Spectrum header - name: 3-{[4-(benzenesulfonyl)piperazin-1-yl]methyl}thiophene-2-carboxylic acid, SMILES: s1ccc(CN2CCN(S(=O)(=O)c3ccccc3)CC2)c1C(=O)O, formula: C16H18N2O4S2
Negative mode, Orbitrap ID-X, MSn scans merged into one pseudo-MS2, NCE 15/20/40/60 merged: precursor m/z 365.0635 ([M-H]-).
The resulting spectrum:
63.9623=68,82.9959=12,93.0345=11,138.0382=33,141.0013=74,156.0123=18,321.0734=100,365.0631=12
